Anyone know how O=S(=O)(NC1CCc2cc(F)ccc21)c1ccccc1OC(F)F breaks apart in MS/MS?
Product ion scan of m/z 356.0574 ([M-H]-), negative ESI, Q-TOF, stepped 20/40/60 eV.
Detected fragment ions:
- Intense (>30%): 93.0350 [C6H5O-]	156.9968 [C6H5O3S-]	306.0607 [C15H13FNO3S-]
- Moderate (5-30%): 153.9972 [C6H4NO2S-]	172.0075 [C6H6NO3S-]	356.0578 [C16H13F3NO3S-]
- Faint (<5%): 108.0219
